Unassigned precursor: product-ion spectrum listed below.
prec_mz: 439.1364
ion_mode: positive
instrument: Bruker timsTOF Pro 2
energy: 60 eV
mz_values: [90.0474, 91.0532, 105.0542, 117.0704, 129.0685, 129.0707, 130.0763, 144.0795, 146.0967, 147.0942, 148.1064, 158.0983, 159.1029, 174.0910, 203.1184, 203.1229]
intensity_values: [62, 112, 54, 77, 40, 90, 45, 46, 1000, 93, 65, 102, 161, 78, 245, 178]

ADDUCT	[M+Na]+
FORMULA	C21H19F3N4O2
SMILES	NC(=O)C1(c2ccccc2)CCN(Cc2nc(-c3cccc(C(F)(F)F)c3)no2)C1
